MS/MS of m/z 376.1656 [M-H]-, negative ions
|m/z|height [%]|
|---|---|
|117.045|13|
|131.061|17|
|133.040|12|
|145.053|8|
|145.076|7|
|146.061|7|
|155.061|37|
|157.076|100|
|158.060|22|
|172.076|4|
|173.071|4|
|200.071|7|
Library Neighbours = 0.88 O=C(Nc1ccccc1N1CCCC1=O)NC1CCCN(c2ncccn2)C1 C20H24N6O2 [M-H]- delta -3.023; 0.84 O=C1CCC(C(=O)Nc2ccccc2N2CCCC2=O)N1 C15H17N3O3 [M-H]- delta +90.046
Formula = C22H23N3O3
Smiles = N1C(=O)Cc2cc(CCCC(=O)Nc3ccccc3N3CCCC3=O)ccc21
Instrument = Orbitrap ID-X
Collision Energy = NCE 60
